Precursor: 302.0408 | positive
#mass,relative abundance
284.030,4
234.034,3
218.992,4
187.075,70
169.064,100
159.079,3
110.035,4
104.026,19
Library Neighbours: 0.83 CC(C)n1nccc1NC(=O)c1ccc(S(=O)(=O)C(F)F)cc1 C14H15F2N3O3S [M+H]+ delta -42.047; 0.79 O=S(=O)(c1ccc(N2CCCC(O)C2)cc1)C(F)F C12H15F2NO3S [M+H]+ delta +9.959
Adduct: [M+H]+
Formula: C11H9F2N3O3S
Fragments: 218.992 C8H5F2O3S+, 187.075 C10H9N3O+, 110.035 C4H4N3O+
Smiles: O=C(Nc1cc[nH]n1)c1ccc(S(=O)(=O)C(F)F)cc1
Instrument: Bruker timsTOF Pro 2
Collision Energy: 40 eV
Ccs: 171.3
